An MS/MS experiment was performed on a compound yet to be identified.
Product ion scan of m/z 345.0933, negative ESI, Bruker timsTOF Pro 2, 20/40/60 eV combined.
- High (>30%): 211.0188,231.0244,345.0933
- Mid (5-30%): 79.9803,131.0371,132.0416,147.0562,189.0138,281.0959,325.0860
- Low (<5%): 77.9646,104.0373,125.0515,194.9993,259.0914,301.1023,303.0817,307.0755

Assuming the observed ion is [M-H]-, M is 345.0933 + 1.0073 = 346.1006 Da.
Formula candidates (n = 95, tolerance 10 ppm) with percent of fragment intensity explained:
C12H13F3N6O3 +1.3 ppm, 91%
C14H19FN2O5S +2.0 ppm, 96%
C12H21F3N2O2S2 +2.7 ppm, 87%
Fragment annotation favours C14H19FN2O5S, with a +2.0 ppm error and RDBE of 6.
Working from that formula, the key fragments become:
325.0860 C14H17N2O5S-, loss of hydrogen fluoride (FH)
281.0959 C13H17N2O3S-, loss of CHFO2
231.0244 C8H8FN2O3S-, loss of C6H10O2
211.0188 C8H7N2O3S-, loss of C6H11FO2
194.9993 C8H5NO3S-, loss of C6H13FNO2
189.0138 C6H6FN2O2S-, loss of C8H12O3
79.9803 H2NO2S-, loss of C14H16FNO3
Possible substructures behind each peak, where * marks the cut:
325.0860 *c1ccc(S(=O)(=O)NC(C)(C)CCC(=O)O)cc1NC(C)=O
281.0959 *CCC(C)(C)NS(=O)(=O)c1ccc(*)c(NC(C)=O)c1
231.0244 *NS(=O)(=O)c1ccc(F)c(NC(C)=O)c1
211.0188 *NS(=O)(=O)c1ccc(*)c(NC(C)=O)c1
Compound: CC(=O)Nc1cc(S(=O)(=O)NC(C)(C)CCC(=O)O)ccc1F; Formula: C14H19FN2O5S
